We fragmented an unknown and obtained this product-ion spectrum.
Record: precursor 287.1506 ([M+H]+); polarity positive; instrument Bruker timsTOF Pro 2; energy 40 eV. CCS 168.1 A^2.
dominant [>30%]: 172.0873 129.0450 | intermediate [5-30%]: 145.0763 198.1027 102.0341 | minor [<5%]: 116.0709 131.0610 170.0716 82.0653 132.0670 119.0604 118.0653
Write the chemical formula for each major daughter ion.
198.1027 C12H12N3+, 172.0873 C10H10N3+, 129.0450 C8H5N2+
Which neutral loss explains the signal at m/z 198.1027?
C3H7NO2
Which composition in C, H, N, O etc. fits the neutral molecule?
C15H18N4O2
Structure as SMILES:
C1CN(c2cnc3ccccc3n2)CCN1CC(=O)OC
